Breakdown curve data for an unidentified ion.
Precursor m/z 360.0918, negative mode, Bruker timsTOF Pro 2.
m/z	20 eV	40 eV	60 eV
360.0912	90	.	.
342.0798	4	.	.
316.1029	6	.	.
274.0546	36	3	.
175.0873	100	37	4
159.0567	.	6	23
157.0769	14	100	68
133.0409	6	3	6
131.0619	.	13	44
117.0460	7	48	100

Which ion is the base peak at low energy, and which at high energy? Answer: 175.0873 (C10H11N2O-) and 117.0460 (C7H5N2-), respectively.
1. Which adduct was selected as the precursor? [M-H]-
2. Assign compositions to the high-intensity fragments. 274.0546 C14H10ClFN3-, 175.0873 C10H11N2O-, 159.0567 C9H7N2O-, 157.0769 C10H9N2-, 131.0619 C8H7N2-, 117.0460 C7H5N2-
3. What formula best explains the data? C18H17ClFN3O2
4. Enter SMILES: CC1(C)C(=O)Nc2ccccc2N1C(=O)CNc1ccc(F)c(Cl)c1
